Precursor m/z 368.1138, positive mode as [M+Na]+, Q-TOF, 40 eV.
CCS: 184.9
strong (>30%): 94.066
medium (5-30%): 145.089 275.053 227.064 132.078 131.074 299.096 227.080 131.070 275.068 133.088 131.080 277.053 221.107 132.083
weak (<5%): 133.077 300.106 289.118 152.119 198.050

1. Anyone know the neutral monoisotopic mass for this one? 345.1244
2. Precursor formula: C18H20ClN3NaO2+
3. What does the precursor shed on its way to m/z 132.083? C9H10ClN2NaO2
4. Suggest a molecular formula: C18H20ClN3O2
5. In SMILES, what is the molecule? CN(Cc1cccn1C)C(=O)c1cc(N2CCCC2=O)ccc1Cl
